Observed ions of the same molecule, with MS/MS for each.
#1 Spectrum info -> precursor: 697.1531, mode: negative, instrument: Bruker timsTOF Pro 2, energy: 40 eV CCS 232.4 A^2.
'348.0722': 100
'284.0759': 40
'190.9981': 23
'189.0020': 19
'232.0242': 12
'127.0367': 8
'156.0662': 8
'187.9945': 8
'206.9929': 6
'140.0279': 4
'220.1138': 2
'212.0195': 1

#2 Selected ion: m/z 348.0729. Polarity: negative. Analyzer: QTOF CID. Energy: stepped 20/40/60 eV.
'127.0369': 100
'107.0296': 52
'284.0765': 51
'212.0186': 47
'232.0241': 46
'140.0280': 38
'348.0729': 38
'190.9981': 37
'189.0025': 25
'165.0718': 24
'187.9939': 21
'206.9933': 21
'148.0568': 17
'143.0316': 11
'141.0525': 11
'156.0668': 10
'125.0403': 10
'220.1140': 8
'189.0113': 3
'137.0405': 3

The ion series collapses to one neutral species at 349.0802 from 697.1531 as [2M-H]-, 349.0802 from 348.0729 as [M-H]-.
Q: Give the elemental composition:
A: C14H17F2NO5S
Q: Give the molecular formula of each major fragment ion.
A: from the [2M-H]- precursor, 348.0722 C14H16F2NO5S-, 127.0367 C7H5F2-
Q: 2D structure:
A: Cc1cc(F)c(S(=O)(=O)N2CC(C)(C)OCC2C(=O)O)cc1F
